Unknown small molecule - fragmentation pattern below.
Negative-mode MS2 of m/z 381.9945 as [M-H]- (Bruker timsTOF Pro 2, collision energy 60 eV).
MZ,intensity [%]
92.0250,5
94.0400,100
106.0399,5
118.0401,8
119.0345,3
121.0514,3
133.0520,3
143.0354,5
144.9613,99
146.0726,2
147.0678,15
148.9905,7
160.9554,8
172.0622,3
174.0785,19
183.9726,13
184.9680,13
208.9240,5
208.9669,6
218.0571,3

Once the [M-H]- adduct is accounted for, M = 381.9945 + 1.0073 = 383.0018 Da.
Taking C14H11Cl2N5O2S from the 177 candidates at 10 ppm (+1.9 ppm error, RDBE 11).
Fragment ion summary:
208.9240 C6H3Cl2O2S-, loss of C8H7N5
174.0785 C8H8N5-, loss of C6H2Cl2O2S
147.0678 C7H7N4-, loss of C7H3Cl2NO2S
144.9613 C6H3Cl2-, loss of C8H7N5O2S
94.0400 C4H4N3-, loss of C10H6Cl2N2O2S
Correct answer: Cc1cc(NS(=O)(=O)c2cc(Cl)cc(Cl)c2)n(-c2ncccn2)n1 with formula C14H11Cl2N5O2S
